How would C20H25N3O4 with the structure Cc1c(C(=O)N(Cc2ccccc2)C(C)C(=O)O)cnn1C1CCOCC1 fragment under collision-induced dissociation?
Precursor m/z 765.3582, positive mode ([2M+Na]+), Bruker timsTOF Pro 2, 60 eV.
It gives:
233.090 = 100
156.079 = 43 = C9H11NNa+
394.174 = 16 = C20H25N3NaO4+
109.039 = 13 = C5H5N2O+
193.097 = 12 = C10H13N2O2+
184.074 = 10 = C10H11NNaO+
322.154 = 9 = C19H20N3O2+
Ion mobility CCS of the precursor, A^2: 282.2
